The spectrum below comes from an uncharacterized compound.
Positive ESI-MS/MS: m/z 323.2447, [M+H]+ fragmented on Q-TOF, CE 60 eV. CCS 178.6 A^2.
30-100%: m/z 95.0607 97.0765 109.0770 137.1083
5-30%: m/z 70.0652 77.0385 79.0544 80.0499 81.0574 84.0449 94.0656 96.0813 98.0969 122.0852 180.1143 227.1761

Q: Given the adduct [M+H]+, what is the neutral mass? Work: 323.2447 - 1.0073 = 322.2374 Da.
Exam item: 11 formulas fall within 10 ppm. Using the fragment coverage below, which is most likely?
C17H30N4O2 +1.7 ppm, 100%
C10H27FN10O +6.5 ppm, 41%
C15H29F3N4 +9.3 ppm, 43%
With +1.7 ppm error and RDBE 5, C17H30N4O2 fits the fragments better than the alternatives.
Formulas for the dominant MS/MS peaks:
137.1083 C8H13N2+, loss of C9H18N2O2
109.0770 C6H9N2+, loss of C11H22N2O2
98.0969 C6H12N+, loss of C11H19N3O2
97.0765 C5H9N2+, loss of C12H22N2O2
95.0607 C5H7N2+, loss of C12H24N2O2
Answer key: N-[1-(3,5-dimethyl-1H-pyrazol-1-yl)propan-2-yl]-3-(ethoxymethyl)piperidine-1-carboxamide (C17H30N4O2); SMILES CCOCC1CCCN(C(=O)NC(C)Cn2nc(C)cc2C)C1
